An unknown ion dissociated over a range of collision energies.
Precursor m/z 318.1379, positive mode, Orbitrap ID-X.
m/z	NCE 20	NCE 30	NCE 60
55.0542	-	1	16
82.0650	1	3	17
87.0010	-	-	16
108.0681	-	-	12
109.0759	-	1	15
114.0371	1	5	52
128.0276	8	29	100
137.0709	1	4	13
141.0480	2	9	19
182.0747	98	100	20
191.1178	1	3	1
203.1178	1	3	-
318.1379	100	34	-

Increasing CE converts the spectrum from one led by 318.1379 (C15H20N5OS+) to one led by 128.0276 (C4H6N3S+).
1. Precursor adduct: [M+H]+
2. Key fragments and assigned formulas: 182.0747 C8H12N3S+, 141.0480 C6H9N2S+, 137.0709 C7H9N2O+, 128.0276 C4H6N3S+, 109.0759 C6H9N2+, 108.0681 C6H8N2+, 87.0010 C2H3N2S+, 82.0650 C5H8N+
3. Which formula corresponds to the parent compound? C15H19N5OS
4. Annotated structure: Cc1nsc(N2CCC(COc3ccc(C4CC4)nn3)C2)n1
